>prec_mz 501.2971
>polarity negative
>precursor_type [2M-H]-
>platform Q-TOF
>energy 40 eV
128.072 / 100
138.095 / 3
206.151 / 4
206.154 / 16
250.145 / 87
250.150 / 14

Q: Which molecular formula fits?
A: C14H21NO3
Q: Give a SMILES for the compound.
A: C1CCCC(=CC(=O)N2CCCC(C(=O)O)C2)C1
